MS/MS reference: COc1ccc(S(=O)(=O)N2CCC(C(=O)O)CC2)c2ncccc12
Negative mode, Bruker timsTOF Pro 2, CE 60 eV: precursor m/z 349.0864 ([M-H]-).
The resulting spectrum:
143.0376 <1.00> | 159.0323 <0.31> | 115.0415 <0.15> | 171.0564 <0.13> | 158.0598 <0.07> | 63.9626 <0.02> | 158.0470 <0.02>
CCS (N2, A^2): 181.8
